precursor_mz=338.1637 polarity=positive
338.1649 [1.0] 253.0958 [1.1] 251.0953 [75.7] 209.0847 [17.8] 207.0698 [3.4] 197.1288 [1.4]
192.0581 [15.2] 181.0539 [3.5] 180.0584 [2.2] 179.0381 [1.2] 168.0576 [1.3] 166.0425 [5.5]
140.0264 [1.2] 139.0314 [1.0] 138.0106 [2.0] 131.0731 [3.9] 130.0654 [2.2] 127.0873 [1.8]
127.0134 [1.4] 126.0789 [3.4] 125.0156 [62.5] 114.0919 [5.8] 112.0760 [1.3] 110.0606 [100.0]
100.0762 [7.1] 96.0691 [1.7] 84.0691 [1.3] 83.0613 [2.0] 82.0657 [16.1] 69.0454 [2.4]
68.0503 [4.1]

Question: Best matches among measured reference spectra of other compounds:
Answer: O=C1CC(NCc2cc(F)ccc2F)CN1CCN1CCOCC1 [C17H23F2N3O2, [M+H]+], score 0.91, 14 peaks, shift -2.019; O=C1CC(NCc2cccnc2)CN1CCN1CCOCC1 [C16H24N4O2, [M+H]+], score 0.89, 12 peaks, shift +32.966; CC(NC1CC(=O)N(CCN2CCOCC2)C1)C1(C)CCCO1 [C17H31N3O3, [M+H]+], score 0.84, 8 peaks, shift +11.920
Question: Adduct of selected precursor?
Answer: [M+H]+
Question: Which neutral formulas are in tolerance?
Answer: C14H27NO6S (+1.5 ppm), C17H24ClN3O2 (+2.1 ppm), C12H25Cl2N7 (+4.7 ppm); 39 CHNOPSFCl formulas within 10 ppm
Question: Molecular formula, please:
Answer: C17H24ClN3O2
Question: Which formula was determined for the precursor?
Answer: C17H25ClN3O2+
Question: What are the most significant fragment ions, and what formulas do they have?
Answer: 251.0953 C13H16ClN2O+; 209.0847 C11H14ClN2+; 125.0156 C7H6Cl+; 110.0606 C6H8NO+; 82.0657 C5H8N+
Question: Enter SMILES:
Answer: C1CN(CCN2CC(NCc3ccccc3Cl)CC2=O)CCO1
Question: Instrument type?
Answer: Bruker timsTOF Pro 2
Question: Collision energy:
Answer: 40 eV
Question: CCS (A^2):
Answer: 177.3
